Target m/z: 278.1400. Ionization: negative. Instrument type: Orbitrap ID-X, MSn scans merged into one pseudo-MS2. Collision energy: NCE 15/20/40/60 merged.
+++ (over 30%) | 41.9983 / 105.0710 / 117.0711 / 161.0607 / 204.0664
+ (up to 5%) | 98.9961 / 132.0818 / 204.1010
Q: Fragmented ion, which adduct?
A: [M-H]-
Q: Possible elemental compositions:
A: C15H21NO4 (+0.8 ppm), C10H22ClN5O2 (+3.8 ppm), C9H22N5O3P (+4.5 ppm); 8 CHNOPSFCl formulas within 5 ppm
Q: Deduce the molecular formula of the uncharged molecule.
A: C15H21NO4
Q: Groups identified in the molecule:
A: carboxylic acid; carbamate; benzene ring
Q: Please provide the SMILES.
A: Cc1cccc(CC(NC(=O)OC(C)(C)C)C(=O)O)c1
